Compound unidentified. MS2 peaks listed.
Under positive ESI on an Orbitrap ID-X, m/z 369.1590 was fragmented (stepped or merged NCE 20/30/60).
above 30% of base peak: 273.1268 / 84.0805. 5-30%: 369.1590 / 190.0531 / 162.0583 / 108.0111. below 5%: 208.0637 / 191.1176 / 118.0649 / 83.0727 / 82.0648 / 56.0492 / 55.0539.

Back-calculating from [M+H]+, 369.1590 - 1.0073 yields a neutral mass of 368.1517 Da.
42 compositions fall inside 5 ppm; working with C16H24N4O4S (-0.3 ppm; RDBE 7).
Which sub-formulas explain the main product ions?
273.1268 C12H21N2O3S+, loss of C4H4N2O
190.0531 C7H12NO3S+, loss of C9H13N3O
162.0583 C6H12NO2S+, loss of C10H13N3O2
118.0649 C8H8N+, loss of C8H17N3O4S
108.0111 C2H6NO2S+, loss of C14H19N3O2
84.0805 C5H10N+, loss of C11H15N3O4S; tetrahydropyridinium (piperidine type)
56.0492 C3H6N+, loss of C13H19N3O4S
Suggested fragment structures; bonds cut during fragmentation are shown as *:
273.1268 *C1CCCN(C(=O)C2CCN(S(C)(=O)=O)CC2)C1
190.0531 *C(=O)C1CCN(S(C)(=O)=O)CC1
162.0583 *C1CCN(S(C)(=O)=O)CC1
In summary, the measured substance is CS(=O)(=O)N1CCC(C(=O)N2CCCC(Oc3cnccn3)C2)CC1, of composition C16H24N4O4S.
